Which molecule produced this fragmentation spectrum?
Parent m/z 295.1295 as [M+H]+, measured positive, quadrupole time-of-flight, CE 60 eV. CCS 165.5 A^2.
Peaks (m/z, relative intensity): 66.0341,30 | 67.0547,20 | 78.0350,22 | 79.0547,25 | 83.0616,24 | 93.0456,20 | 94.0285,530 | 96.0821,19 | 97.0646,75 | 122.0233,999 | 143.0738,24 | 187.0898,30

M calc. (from [M+H]+): 295.1295 - 1.0073 = 294.1222 Da
Mass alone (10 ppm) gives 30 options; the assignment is C14H18N2O5, error +2.2 ppm, RDBE 7.
Interpretation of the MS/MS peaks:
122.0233 C6H4NO2+, loss of C8H15NO3
97.0646 C6H9O+, loss of C8H10N2O4
94.0285 C5H4NO+, loss of C9H15NO4
66.0341 C4H4N+, loss of C10H15NO5
Matched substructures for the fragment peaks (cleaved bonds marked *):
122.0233 *C(=O)c1cccnc1O
97.0646 *CC1(*)CCOCC1
94.0285 *c1cccnc1O
Name: methyl 4-{[(2-hydroxypyridin-3-yl)formamido]methyl}oxane-4-carboxylate; Formula: C14H18N2O5; SMILES: COC(=O)C1(CNC(=O)c2cccnc2O)CCOCC1
